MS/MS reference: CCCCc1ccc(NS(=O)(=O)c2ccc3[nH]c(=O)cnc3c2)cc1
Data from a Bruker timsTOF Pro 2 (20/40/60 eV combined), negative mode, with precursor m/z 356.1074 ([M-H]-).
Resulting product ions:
115.0297 3 C7H3N2-
144.0325 97 C8H4N2O-
160.0277 9
207.9948 11 C8H4N2O3S-
356.1082 100 C18H18N3O3S-
